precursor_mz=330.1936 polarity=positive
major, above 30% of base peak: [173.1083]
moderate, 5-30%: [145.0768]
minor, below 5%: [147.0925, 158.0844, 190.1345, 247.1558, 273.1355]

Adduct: [M+H]+
Candidate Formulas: C17H23N5O2 (+3.5 ppm), C14H27ClF3N3 (+5.4 ppm), C13H29ClFN3O3 (-5.5 ppm), C14H27N5O2S (-6.8 ppm), C14H24F5N3 (-8.2 ppm); 24 CHNOPSFCl formulas within 10 ppm
Formula: C17H23N5O2
Precursor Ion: C17H24N5O2+
Fragments: 173.1083 C11H13N2+, 147.0925 C9H11N2+, 145.0768 C9H9N2+
Smiles: C1(NC(=O)NCC(=O)NC(C)c2nc3ccccc3n2CC)CC1
Instrument: Bruker timsTOF Pro 2
Collision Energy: 40 eV
Ccs: 177.9
